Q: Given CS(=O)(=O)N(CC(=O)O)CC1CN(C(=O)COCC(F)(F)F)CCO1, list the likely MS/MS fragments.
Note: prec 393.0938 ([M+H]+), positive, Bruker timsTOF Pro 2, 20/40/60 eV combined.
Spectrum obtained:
Mass	Rel. Int.
82.066	0.02
98.060	0.03
112.076	0.03
113.021	0.10
114.055	0.02
122.028	0.35
124.024	0.02
148.043	0.10
184.058	0.05
185.042	0.05
240.085	0.05
347.088	0.24
393.094	1.00
